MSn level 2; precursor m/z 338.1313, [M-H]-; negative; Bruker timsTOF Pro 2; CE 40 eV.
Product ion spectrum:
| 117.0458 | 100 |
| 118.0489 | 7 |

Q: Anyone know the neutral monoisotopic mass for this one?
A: 339.1383
Q: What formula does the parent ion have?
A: C19H17FN3O2-
Q: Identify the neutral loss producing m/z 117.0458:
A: C12H12FNO2
Q: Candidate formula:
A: C19H18FN3O2
Q: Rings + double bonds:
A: 12
Q: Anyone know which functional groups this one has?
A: amide, nitrile, benzene ring, aryl fluoride
Q: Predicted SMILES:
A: CC(C)(CNC(=O)C(=O)Nc1ccc(C#N)cc1)c1ccc(F)cc1
